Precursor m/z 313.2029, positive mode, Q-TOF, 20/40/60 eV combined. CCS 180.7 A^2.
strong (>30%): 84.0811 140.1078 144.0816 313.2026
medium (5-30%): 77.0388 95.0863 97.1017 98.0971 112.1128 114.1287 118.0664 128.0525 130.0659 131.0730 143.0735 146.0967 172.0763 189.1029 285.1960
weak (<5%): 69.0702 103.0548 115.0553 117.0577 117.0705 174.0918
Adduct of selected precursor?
[M+H]+
Which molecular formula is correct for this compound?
C18H24N4O
Propose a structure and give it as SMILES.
Cc1c(CC(=O)N2CCCC2C(C)C)nnn1-c1ccccc1
